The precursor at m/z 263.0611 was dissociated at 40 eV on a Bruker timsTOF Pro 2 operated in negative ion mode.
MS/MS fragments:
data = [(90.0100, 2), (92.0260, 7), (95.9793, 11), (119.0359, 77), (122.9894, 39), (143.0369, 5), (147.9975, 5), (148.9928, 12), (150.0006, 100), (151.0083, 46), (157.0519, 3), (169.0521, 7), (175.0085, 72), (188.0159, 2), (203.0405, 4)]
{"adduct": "[M-H]-", "neutral_mass": "264.0681", "precursor_ion": "C11H11N4O2S-", "fragments": "175.0085 C7H3N4S-, 151.0083 C5H3N4S-, 119.0359 C5H3N4-", "formula": "C11H12N4O2S", "rdbe": "8", "groups": "ester; methoxy; thioether; imidazole; pyrimidine", "smiles": "COC(=O)C(Sc1nc2ncncc2[nH]1)C1CC1"}
